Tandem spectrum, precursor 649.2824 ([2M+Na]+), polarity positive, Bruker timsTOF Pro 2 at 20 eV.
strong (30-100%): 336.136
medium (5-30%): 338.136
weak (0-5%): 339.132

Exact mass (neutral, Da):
313.1460
Write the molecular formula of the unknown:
C14H23N3O3S
Count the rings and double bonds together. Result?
5
